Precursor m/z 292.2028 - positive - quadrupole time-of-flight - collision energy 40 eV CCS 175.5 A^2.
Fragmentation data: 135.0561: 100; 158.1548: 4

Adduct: [M+H]+
Formula: C16H25N3O2
Precursor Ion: C16H26N3O2+
Fragments: 158.1548 C9H20NO+, 135.0561 C7H7N2O+
Rdbe: 6
Name: 1-(5-methylpyridin-3-yl)-3-[(oxan-2-yl)methyl]-3-propylurea
Smiles: CCCN(CC1CCCCO1)C(=O)Nc1cncc(C)c1
